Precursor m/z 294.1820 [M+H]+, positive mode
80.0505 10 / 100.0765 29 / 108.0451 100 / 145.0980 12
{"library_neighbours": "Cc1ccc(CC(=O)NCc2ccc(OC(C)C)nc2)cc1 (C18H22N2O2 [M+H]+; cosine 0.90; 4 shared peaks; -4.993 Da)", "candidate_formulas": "C12H24FN3O4 (-1.2 ppm), C15H23N3O3 (+2.7 ppm), C13H28NO4P (-3.0 ppm), C13H25F2N3S (+3.4 ppm), C9H24N7O2P (+6.2 ppm); 14 CHNOPSFCl formulas within 10 ppm", "formula": "C15H23N3O3", "diagnostic_ions": "100.0765 = methylene-morpholinium", "smiles": "O1CCN(C)CC1C(=O)NCc1ccc(OC(C)C)nc1", "name": "4-methyl-N-{[6-(propan-2-yloxy)pyridin-3-yl]methyl}morpholine-2-carboxamide", "instrument": "Bruker timsTOF Pro 2", "collision_energy": "40 eV", "ccs": "178.8"}
